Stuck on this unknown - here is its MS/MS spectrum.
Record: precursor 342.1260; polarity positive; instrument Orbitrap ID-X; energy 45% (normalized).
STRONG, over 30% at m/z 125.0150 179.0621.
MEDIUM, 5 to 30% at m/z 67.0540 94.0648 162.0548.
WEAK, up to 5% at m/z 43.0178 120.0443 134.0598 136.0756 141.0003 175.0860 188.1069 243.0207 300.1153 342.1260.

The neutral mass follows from [M+H]+ as 342.1260 - 1.0073 = 341.1187 Da.
formula_candidates=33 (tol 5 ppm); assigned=C20H20ClNO2; error=+1.4 ppm; rdbe=11
Annotated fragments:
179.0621 C11H12Cl+, loss of C9H9NO2
162.0548 C9H8NO2+, loss of C11H13Cl
125.0150 C7H6Cl+, loss of C13H15NO2; chlorobenzyl
94.0648 C6H8N+, loss of C14H13ClO2
67.0540 C5H7+, loss of C15H14ClNO2
So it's c1ccc(C(C)=O)cc1NC(=O)C1(c2ccc(Cl)cc2)CCCC1, which fits C20H20ClNO2.
